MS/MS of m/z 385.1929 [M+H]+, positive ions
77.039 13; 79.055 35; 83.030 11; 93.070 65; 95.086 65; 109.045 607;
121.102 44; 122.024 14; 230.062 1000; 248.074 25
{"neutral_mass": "384.1849", "formula": "C22H25FN2O3", "fragments": "230.062 C13H9FNO2+; 109.045 C7H6F+; 95.086 C7H11+", "smiles": "O=C(NC1CCOC2(CCCC2)C1)c1cccnc1OCc1ccccc1F", "instrument": "Bruker timsTOF Pro 2", "collision_energy": "40 eV", "ccs": "189.3"}
